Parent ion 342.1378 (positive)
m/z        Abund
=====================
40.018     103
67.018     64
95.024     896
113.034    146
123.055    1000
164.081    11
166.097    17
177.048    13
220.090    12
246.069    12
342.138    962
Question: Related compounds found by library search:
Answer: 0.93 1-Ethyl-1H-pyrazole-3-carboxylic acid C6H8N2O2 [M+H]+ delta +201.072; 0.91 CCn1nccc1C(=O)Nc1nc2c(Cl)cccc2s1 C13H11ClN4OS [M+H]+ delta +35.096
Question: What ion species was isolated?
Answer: [M+H]+
Question: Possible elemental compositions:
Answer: C17H19N5OS (-1.5 ppm), C12H19F4N5S (+2.3 ppm), C12H22F2N3O4P (-3.2 ppm), C9H18ClF2N9O (+4.2 ppm), C11H24ClN5O3S (+4.9 ppm); 25 CHNOPSFCl formulas within 5 ppm
Question: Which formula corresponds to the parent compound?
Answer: C17H19N5OS
Question: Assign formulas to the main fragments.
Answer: 123.055 C6H7N2O+, 95.024 C4H3N2O+, 67.018 C4H3O+, 40.018 C2H2N+
Question: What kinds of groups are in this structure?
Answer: amide; benzene ring; piperazine; pyrazole; thiazole
Question: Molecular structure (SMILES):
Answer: CCn1nccc1C(=O)N1CCN(c2nc3ccccc3s2)CC1
Question: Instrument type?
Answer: Orbitrap ID-X, MSn scans merged into one pseudo-MS2
Question: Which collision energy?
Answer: stepped or merged NCE 20/40/45/60
